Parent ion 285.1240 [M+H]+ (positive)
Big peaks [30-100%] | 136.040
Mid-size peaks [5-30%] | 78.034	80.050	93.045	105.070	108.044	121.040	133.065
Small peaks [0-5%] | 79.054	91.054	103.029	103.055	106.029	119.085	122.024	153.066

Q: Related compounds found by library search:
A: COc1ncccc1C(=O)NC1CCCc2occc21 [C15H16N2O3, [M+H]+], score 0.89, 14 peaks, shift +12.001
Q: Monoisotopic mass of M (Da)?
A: 284.1161
Q: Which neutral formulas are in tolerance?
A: C8H18ClFN6O2 (+1.2 ppm), C16H16N2O3 (+2.2 ppm), C8H21ClN6OS (-6.6 ppm), C11H16F4N2O2 (+6.8 ppm); 32 CHNOPSFCl formulas within 10 ppm
Q: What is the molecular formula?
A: C16H16N2O3
Q: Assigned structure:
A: C1(NC(=O)c2cccnc2OC)CCOc2ccccc21
Q: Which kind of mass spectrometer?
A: Bruker timsTOF Pro 2
Q: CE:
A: 40 eV
Q: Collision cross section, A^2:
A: 168.2
